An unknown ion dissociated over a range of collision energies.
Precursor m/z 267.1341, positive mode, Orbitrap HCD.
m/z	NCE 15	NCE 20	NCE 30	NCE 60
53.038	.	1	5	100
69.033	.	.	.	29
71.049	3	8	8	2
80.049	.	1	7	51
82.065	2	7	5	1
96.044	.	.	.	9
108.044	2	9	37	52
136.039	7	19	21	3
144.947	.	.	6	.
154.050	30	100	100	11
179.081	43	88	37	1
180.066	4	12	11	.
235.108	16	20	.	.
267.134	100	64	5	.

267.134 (C13H19N2O4+) dominates at low energy and 53.038 (C4H5+) at high energy.
{"adduct": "[M+H]+", "fragments": "235.108 C12H15N2O3+; 180.066 C9H10NO3+; 179.081 C9H11N2O2+; 136.039 C7H6NO2+; 108.044 C6H6NO+; 80.049 C5H6N+; 69.033 C4H5O+; 53.038 C4H5+", "formula": "C13H18N2O4", "smiles": "COCC1CN(C(=O)c2ncoc2C2CC2)CCO1", "name": "4-(5-cyclopropyl-1,3-oxazole-4-carbonyl)-2-(methoxymethyl)morpholine"}
